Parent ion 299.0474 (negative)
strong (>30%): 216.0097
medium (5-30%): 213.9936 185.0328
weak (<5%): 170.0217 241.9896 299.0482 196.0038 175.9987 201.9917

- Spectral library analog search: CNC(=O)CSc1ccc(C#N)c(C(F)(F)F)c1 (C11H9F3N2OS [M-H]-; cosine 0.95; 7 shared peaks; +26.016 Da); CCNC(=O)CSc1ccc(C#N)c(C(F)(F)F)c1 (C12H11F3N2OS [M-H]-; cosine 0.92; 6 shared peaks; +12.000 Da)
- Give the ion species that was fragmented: [M-H]-
- Candidate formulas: C13H11F3N2OS (+0.9 ppm), C10H13ClN6OS (-4.4 ppm), C16H10F2N2S (+4.7 ppm), C10H12N4O5S (+6.1 ppm); 66 CHNOPSFCl formulas within 10 ppm
- Composition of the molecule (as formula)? C13H11F3N2OS
- Loss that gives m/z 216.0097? C4H5NO
- Connectivity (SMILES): C=CCNC(=O)CSc1ccc(C#N)c(C(F)(F)F)c1
- Compound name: 2-{[4-cyano-3-(trifluoromethyl)phenyl]sulfanyl}-N-(prop-2-en-1-yl)acetamide
- MS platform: Bruker timsTOF Pro 2
- Which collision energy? 20 eV
- Collision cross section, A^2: 172.5
